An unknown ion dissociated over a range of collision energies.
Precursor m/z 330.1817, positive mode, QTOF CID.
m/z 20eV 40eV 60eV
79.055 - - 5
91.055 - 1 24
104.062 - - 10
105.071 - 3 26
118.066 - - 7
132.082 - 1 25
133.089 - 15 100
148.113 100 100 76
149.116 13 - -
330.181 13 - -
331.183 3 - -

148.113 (C10H14N+) is most intense at low collision energy but is overtaken by 133.089 (C9H11N+) at high collision energy.
ADDUCT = [M+H]+
FRAGMENTS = 148.113 C10H14N+, 133.089 C9H11N+, 132.082 C9H10N+, 105.071 C8H9+, 91.055 C7H7+
FORMULA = C18H23N3O3
SMILES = N1(C(=O)C(Cc2ccccc2)N(C)C)CC(c2cc(CO)on2)C1
